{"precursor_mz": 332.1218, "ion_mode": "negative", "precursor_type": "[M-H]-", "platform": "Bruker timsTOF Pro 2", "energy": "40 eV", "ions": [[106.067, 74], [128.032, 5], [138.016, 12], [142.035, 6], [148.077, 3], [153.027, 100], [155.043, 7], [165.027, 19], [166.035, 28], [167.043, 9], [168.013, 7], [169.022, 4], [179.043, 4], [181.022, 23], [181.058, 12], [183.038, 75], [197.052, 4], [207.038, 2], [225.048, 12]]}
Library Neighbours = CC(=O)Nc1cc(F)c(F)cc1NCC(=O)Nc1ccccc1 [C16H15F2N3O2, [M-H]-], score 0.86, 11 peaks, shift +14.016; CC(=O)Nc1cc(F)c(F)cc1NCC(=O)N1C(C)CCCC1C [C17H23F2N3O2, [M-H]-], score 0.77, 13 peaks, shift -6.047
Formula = C17H17F2N3O2
Fragments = 183.038 C8H5F2N2O-, 153.027 C7H3F2N2-, 106.067 C7H8N-
Groups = amide; aniline nitrogen; benzene ring; aryl fluoride
Name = 2-[(2-acetamido-4,5-difluorophenyl)amino]-N-(4-methylphenyl)acetamide
Smiles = CC(=O)Nc1cc(F)c(F)cc1NCC(=O)Nc1ccc(C)cc1
